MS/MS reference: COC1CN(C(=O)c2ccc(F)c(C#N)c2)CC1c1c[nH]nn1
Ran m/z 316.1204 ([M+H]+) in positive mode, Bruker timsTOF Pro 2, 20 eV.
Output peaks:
abundant [>30%] | 148.0197 [C8H3FNO+] 316.1210 [C15H15FN5O2+]
less abundant [5-30%] | 80.0500 [C5H6N+] 92.0493 108.0679 112.0762 [C6H10NO+] 238.0793 256.0886
CCS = 175.8
